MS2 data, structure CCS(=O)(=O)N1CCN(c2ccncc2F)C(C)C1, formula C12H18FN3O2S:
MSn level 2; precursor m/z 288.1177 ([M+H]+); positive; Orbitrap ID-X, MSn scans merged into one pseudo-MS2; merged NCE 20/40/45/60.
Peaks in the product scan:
> [51.023,8%] C4H3+
> [70.021,32%]
> [71.073,9%] C4H9N+
> [79.042,8%] C5H5N+
> [97.032,68%]
> [98.040,21%] C5H5FN+
> [125.051,89%] C6H6FN2+
> [126.059,37%]
> [127.066,12%] C6H8FN2+
> [132.056,17%] C7H6N3+
> [133.076,16%] C8H9N2+
> [139.066,31%] C7H8FN2+
> [153.082,26%] C8H10FN2+
> [160.087,25%] C9H10N3+
> [180.093,45%] C9H11FN3+
> [288.118,100%] C12H19FN3O2S+
